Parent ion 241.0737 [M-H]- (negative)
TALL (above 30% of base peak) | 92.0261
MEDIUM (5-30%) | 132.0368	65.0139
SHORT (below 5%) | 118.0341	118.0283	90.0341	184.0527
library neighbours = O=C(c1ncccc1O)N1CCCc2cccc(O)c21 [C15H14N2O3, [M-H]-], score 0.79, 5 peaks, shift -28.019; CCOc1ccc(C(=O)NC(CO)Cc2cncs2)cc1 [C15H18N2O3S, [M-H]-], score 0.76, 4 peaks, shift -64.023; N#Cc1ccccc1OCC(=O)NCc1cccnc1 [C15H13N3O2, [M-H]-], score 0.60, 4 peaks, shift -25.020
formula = C12H10N4O2
precursor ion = C12H9N4O2-
smiles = COc1ccccc1-c1noc(-c2ccn[nH]2)n1
instrument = Bruker timsTOF Pro 2
collision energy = 60 eV
ccs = 156.7
